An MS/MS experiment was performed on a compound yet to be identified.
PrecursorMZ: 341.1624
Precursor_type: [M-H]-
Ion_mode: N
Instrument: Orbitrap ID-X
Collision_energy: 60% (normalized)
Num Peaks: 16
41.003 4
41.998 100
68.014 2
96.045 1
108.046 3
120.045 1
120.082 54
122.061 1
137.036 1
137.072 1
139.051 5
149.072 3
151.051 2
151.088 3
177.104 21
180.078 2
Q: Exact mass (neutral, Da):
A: 342.1692
Q: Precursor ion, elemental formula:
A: C18H21N4O3-
Q: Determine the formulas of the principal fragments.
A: 177.104 C10H13N2O-, 139.051 C6H7N2O2-, 120.082 C8H10N-, 41.998 CNO-, 41.003 C2HO-
Q: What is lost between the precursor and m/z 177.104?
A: C8H8N2O2
Q: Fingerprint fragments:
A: 41.998 = cyanate
Q: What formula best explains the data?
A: C18H22N4O3
Q: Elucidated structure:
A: Cc1cc(C)cc(NC(=O)CN2CCC(c3cc(=O)[nH]c(=O)[nH]3)C2)c1
